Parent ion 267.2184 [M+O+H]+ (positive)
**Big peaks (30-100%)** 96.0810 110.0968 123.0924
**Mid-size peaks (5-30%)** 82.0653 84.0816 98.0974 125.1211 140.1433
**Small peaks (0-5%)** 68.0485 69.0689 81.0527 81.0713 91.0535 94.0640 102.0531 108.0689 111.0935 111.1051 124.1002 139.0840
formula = C14H26N4
groups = secondary amine, tertiary amine, pyrrolidine, pyrazole
smiles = Cc1c(CNCC2CCN(CC)C2)c(C)nn1C
name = [(1-ethylpyrrolidin-3-yl)methyl][(1,3,5-trimethyl-1H-pyrazol-4-yl)methyl]amine
instrument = Bruker timsTOF Pro 2
collision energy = 60 eV
ccs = 161.8
